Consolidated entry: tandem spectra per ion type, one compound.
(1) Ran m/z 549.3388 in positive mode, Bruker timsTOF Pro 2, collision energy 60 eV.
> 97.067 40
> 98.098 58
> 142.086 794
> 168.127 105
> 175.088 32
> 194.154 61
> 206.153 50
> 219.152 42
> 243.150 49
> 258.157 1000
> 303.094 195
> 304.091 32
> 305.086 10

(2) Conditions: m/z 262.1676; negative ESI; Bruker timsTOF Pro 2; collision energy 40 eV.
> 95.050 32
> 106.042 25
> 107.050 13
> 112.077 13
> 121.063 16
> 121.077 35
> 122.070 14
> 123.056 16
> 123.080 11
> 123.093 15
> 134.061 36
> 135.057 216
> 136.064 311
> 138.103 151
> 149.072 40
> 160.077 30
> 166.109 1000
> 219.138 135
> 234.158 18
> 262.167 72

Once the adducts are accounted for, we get 263.1748 from 549.3388 as [2M+Na]+; 263.1749 from 262.1676 as [M-H]-.
FORMULA	C13H21N5O
FRAGMENTS	from the [2M+Na]+ precursor, 194.154 C12H20NO+; 98.098 C6H12N+
SMILES	CC(C(=O)N1CCCCC1Cc1nn[nH]n1)C1CC1
